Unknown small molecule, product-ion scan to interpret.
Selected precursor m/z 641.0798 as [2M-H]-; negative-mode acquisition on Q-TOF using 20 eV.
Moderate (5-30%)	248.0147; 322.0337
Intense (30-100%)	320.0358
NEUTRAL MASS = 321.0438
PRECURSOR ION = C24H31Cl2N2O10S2-
FRAGMENTS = 248.0147 C9H11ClNO3S-
FORMULA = C12H16ClNO5S
RDBE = 5
GROUPS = carboxylic acid; methoxy; sulfonamide; benzene ring; aryl chloride
SMILES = C(=O)(O)CCN(C)S(=O)(=O)c1cc(Cl)c(OC)cc1C
